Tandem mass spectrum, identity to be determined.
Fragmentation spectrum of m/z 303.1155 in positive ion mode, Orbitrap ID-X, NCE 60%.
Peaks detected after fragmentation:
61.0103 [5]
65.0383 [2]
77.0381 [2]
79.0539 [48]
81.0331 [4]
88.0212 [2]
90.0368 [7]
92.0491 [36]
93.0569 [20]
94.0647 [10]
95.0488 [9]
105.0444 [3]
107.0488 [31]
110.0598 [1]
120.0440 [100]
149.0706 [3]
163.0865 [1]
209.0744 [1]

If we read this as [M+H]+, the neutral should be 303.1155 - 1.0073 = 302.1082 Da.
24 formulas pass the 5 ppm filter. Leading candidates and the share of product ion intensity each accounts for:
C11H19ClN6S +0.6 ppm, 49%
C13H16F2N2O4 +1.4 ppm, 94%
C16H18N2O2S -2.2 ppm, 99%
C9H15FN8OS +2.9 ppm, 99%
Tied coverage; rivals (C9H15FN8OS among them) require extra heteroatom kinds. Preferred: C16H18N2O2S, -2.2 ppm, RDBE 9.
Assigned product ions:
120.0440 C7H6NO+, loss of C9H13NOS
107.0488 C7H7O+, loss of C9H12N2OS
93.0569 C6H7N+, loss of C10H12NO2S
92.0491 C6H6N+, loss of C10H13NO2S
79.0539 C6H7+, loss of C10H12N2O2S
Match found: C16H18N2O2S / C(C(=O)N1CCSC(c2ccco2)CC1)c1cccnc1
